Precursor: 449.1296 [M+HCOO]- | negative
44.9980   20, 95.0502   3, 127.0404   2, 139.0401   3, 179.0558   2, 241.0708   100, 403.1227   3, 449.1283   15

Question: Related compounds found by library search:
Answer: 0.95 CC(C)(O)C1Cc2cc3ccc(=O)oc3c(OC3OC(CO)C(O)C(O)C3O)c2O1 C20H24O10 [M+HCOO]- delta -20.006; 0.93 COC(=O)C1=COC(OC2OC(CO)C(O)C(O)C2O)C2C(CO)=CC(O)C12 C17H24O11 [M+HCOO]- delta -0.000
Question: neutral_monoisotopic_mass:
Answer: 404.1319
Question: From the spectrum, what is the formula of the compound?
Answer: C17H24O11
Question: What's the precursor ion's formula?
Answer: C18H25O13-
Question: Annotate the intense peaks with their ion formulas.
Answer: 403.1227 C17H23O11-, 241.0708 C11H13O6-, 44.9980 CHO2-
Question: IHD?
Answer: 6
Question: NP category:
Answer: Terpenoids / Monoterpenoids
Question: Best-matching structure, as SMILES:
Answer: OC12C(=O)CC(C)C1C(OC1OC(CO)C(O)C(O)C1O)OC=C2C(=O)OC
Question: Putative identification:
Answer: Hastatoside
Question: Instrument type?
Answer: Orbitrap ID-X
Question: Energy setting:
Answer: NCE 15
